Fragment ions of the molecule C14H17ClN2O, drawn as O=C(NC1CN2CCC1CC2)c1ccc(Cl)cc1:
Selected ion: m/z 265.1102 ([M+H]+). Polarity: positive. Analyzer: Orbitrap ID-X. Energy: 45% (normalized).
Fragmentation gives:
strong (over 30%)	265.1111; 138.9945; 110.0963
medium (5 to 30%)	82.0649; 81.0697; 68.0492; 56.0493
weak (up to 5%)	128.1074; 108.0806; 93.0700; 55.0541
